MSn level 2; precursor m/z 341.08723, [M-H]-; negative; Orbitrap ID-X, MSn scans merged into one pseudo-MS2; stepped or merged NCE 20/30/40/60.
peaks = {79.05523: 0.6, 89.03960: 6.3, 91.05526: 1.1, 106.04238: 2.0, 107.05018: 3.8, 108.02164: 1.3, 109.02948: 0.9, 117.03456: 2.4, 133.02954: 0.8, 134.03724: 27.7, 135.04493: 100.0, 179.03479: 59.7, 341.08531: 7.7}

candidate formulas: C16H17ClF2N2O2 (-0.5 ppm), C10H23N4O3PS2 (-1.2 ppm), C15H18O9 (-1.7 ppm), C19H19ClN2S (-3.6 ppm), C9H14ClF3N8O (+4.1 ppm); 46 CHNOPSFCl formulas within 5 ppm
formula: C15H18O9
precursor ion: C15H17O9-
diagnostic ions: 179.03479 = caffeate
smiles: C1(O)C(O)C(CO)OC(Oc2cc(C=CC(=O)O)ccc2O)C1O
name: Caffeic acid 3-glucoside
